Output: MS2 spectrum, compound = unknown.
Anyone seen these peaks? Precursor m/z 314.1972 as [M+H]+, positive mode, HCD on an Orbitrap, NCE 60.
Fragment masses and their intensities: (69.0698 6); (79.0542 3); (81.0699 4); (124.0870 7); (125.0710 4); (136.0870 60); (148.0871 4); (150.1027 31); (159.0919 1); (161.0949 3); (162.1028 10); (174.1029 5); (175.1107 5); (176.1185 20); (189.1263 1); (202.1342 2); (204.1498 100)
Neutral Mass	313.1903
Precursor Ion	C17H24N5O+
Formula	C17H23N5O
Groups	aniline nitrogen; piperidine; pyrimidine
Smiles	CCc1cnc(N2CCC(COc3ccc(C)nn3)CC2)nc1
